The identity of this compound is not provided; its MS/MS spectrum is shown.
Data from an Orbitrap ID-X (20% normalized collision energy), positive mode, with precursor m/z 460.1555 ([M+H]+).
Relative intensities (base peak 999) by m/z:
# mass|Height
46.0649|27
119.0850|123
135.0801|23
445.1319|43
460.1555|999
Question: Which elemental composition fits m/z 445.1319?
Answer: C26H20FNO5+
Question: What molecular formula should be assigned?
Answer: C27H22FNO5
Question: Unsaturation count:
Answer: 17
Question: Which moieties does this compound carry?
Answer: methoxy, benzene ring, pyridine, aryl fluoride
Question: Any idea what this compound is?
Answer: KRN5
Question: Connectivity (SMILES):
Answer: COc1ccc2c(Cc3ccccc3F)c3n(c(=O)c2c1OC)CCc1cc2c(cc1-3)OCO2
